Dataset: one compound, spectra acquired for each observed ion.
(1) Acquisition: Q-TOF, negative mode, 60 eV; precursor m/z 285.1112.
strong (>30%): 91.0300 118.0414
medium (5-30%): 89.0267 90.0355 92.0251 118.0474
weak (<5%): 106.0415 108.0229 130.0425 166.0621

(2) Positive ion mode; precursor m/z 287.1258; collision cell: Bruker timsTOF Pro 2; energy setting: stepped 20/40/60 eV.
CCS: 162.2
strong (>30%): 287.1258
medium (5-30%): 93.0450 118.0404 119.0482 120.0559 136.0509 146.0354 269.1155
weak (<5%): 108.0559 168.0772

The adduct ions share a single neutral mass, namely 286.1185 from 285.1112 as [M-H]-, 286.1185 from 287.1258 as [M+H]+.
Formula	C13H14N6O2
Fragments	from the [M+H]+ precursor, 269.1155 C13H13N6O+, 136.0509 C6H6N3O+, 120.0559 C6H6N3+, 118.0404 C6H4N3+, 93.0450 C5H5N2+
Smiles	COCCn1ccc(NC(=O)c2ccc3nncn3c2)n1
Name	N-[1-(2-methoxyethyl)-1H-pyrazol-3-yl]-[1,2,4]triazolo[4,3-a]pyridine-6-carboxamide
